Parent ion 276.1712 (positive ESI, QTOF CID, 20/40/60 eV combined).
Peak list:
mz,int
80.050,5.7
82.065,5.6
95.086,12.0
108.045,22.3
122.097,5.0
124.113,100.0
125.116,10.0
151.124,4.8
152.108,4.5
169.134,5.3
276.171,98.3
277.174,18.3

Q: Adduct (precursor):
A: [M+H]+
Q: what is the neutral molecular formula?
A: C15H21N3O2
Q: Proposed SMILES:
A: O=C(NCc1ccc[nH]c1=O)C12CCCCC1NCC2
